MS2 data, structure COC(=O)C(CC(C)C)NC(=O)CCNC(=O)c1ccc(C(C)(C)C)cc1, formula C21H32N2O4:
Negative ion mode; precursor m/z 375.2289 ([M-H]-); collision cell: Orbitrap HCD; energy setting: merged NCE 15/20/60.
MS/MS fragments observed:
│ m/z │ Intensity (%) │ label │
│ 41.9979 │ 44 │ CNO- │
│ 44.9976 │ 2 │ CHO2- │
│ 110.0965 │ 4 │ C7H12N- │
│ 154.0861 │ 12 │ C8H12NO2- │
│ 166.0859 │ 65 │ C9H12NO2- │
│ 176.1066 │ 94 │ C11H14NO- │
│ 299.2105 │ 5 │  │
│ 343.2005 │ 100 │ C20H27N2O3- │
